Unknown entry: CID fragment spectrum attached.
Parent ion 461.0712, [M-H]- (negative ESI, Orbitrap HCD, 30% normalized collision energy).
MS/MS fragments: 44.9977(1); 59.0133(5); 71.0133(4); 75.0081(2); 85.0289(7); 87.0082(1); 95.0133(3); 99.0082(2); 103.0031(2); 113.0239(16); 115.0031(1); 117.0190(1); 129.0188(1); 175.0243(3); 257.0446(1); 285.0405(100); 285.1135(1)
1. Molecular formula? C21H18O12
2. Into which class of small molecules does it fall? Flavonoids
3. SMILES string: c1cc(O)ccc1-c1oc2cc(O)cc(O)c2c(=O)c1OC1OC(C(=O)O)C(O)C(O)C1O
4. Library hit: Kaempferol 3-O-glucuronide
